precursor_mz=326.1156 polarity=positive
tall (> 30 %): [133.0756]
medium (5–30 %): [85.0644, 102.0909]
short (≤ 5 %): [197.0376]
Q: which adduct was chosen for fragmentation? [M+H]+. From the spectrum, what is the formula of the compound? C14H19N3O4S. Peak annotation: 197.0376 C8H9N2O2S+, 133.0756 C8H9N2+, 102.0909 C5H12NO+, 85.0644 C5H9O+. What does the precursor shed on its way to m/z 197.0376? C6H11NO2. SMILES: CN1c2ccccc2N(CC(=O)NCC2CCCO2)S1(=O)=O. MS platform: Orbitrap ID-X. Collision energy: NCE 30%.
